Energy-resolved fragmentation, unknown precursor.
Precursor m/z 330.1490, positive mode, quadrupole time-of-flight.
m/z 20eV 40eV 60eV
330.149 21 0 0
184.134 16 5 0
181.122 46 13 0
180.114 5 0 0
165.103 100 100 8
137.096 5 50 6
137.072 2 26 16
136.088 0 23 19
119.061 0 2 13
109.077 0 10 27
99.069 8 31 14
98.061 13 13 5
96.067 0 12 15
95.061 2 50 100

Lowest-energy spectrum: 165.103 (C9H13N2O+) on top. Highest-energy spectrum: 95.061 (C5H7N2+) on top.
1. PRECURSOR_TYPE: [M+H]+
2. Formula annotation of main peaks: 165.103 C9H13N2O+; 137.072 C7H9N2O+; 136.088 C7H10N3+; 119.061 C7H7N2+; 109.077 C6H9N2+; 99.069 C5H9NO+; 98.061 C5H8NO+; 95.061 C5H7N2+
3. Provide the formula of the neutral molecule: C14H23N3O4S
4. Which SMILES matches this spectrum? Cn1cc(C2OCCCC2NS(=O)(=O)CC2CCCO2)cn1
